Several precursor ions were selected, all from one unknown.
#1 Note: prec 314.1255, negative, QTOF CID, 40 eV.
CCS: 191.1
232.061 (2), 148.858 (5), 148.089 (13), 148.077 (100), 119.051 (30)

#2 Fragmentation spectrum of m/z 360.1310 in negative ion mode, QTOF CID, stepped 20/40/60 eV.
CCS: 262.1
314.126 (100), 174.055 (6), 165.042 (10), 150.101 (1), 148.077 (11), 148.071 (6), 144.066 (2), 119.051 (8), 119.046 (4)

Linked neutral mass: 315.1328 from 314.1255 as [M-H]-, 315.1328 from 360.1310 as [M+HCOO]-
Formula	C15H17N5O3
Fragments	from the [M+HCOO]- precursor, 314.126 C15H16N5O3-; 174.055 C10H8NO2-; 165.042 C6H5N4O2-; 148.077 C9H10NO-; 119.051 C8H7O-
Smiles	NC(=O)Cn1cc(NC(=O)N2CCc3ccc(O)cc3C2)cn1
